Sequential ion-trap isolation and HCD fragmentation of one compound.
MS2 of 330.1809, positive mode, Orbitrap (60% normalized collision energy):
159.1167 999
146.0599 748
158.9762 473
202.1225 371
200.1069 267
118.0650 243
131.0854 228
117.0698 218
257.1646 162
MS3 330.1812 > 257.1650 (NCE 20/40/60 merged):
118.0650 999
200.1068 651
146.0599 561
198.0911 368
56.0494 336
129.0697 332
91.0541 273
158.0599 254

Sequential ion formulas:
C18H24N3O3+ -(C2H3NO2)-> C16H21N2O+
1. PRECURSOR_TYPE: [M+H]+
2. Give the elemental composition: C18H23N3O3
3. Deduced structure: O=C1NC(=O)CCC1N1Cc2c(CCCCCN)cccc2C1=O
4. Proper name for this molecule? Lenalidomide-C5-NH2
